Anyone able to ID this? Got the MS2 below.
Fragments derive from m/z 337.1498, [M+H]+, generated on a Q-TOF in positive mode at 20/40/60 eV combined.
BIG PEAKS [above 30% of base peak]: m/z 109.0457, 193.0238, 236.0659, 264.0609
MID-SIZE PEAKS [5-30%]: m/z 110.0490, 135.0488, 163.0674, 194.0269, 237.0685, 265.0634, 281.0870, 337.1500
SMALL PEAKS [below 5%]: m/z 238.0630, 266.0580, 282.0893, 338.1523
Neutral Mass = 336.1420
Precursor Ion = C16H22FN4OS+
Fragments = 281.0870 C12H14FN4OS+, 264.0609 C12H11FN3OS+, 236.0659 C11H11FN3S+, 193.0238 C9H6FN2S+, 109.0457 C7H6F+
Neutral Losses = C4H8 (butene) to 281.0870
Diagnostic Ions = 109.0457 = fluorobenzyl
Formula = C16H21FN4OS
Rdbe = 8
Groups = amide; aniline nitrogen; benzene ring; aryl fluoride
Smiles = CN(CC(=O)NC(C)(C)C)c1nnc(Cc2ccccc2F)s1
Name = N-tert-butyl-2-({5-[(2-fluorophenyl)methyl]-1,3,4-thiadiazol-2-yl}(methyl)amino)acetamide
